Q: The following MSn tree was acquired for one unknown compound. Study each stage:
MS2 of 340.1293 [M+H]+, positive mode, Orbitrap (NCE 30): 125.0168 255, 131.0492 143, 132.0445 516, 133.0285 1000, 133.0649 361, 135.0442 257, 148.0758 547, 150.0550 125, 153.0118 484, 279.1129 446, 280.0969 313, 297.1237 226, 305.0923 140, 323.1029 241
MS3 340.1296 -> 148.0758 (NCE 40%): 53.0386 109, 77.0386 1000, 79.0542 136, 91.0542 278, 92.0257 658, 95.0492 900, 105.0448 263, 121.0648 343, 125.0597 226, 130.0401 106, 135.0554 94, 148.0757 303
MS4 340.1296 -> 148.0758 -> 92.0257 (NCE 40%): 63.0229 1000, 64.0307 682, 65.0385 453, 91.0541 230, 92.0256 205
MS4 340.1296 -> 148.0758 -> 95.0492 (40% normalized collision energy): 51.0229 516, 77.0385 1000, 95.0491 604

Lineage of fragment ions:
C18H18N3O4+ -(C9H8N2O3)-> C9H10NO+ -(C3H6N)-> C6H4O+
C18H18N3O4+ -(C9H8N2O3)-> C9H10NO+ -(C3H3N)-> C6H7O+
Formula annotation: C18H17N3O4
Enter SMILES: c12ccccc1C(CC(=NNC(N)=O)c1ccc(OC)cc1)OC2=O
